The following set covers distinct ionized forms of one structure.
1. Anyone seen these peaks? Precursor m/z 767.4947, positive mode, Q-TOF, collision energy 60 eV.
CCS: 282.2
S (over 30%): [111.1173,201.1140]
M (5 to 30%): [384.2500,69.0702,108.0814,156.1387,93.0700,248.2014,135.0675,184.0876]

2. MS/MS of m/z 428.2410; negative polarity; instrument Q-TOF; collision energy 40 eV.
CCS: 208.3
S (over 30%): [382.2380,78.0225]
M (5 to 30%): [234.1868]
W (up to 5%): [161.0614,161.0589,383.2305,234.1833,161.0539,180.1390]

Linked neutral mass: 383.2437 from 767.4947 as [2M+H]+, 383.2428 from 428.2410 as [M+HCOO]-
{"formula": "C20H29N7O", "fragments": "from the [2M+H]+ precursor, 384.2500 C20H30N7O+; 156.1387 C9H18NO+; 111.1173 C8H15+; 108.0814 C7H10N+; 69.0702 C5H9+", "smiles": "CC1(C(=O)NC2CC3(C2)CC(Nc2ccc4nnnn4n2)C3)CCCCCC1"}
